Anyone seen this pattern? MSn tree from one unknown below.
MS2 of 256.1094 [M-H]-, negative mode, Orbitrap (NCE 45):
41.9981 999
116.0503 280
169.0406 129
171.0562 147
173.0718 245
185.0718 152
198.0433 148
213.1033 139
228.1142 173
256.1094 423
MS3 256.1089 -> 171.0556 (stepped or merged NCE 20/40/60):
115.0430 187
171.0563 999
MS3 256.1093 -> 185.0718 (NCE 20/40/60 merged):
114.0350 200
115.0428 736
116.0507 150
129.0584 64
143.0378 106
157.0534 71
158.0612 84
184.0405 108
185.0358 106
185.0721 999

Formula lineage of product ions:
C14H14N3O2- -(C4H7NO)-> C10H7N2O-
C14H14N3O2- -(C3H5NO)-> C11H9N2O-
Formula	C14H15N3O2
Smiles	c1cc(C(=O)N2CCCNC(=O)C2)cc2[nH]ccc12
Name	4-(1H-indole-6-carbonyl)-1,4-diazepan-2-one
